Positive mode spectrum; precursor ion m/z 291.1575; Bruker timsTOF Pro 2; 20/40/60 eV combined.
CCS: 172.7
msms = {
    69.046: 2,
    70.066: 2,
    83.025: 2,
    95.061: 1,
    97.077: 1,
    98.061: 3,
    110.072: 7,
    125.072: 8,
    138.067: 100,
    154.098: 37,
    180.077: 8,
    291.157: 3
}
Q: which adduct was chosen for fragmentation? [M+H]+. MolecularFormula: C13H18N6O2. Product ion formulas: 180.077 C8H10N3O2+, 154.098 C7H12N3O+, 138.067 C6H8N3O+. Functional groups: urea; pyrrolidine; pyrazole. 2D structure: Cc1noc(C2CCN(C(=O)Nc3cc(C)n(C)n3)C2)n1.
